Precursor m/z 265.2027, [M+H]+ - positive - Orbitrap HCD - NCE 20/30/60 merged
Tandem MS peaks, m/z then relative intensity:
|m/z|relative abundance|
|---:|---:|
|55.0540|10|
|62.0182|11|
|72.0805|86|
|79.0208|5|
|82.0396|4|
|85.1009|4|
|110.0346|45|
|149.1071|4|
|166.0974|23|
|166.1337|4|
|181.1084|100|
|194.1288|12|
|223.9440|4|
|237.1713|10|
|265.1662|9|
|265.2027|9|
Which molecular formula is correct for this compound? C14H24N4O
Annotation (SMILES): CC(C)CC(C)n1nccc1NC(=O)N1CC(C)C1
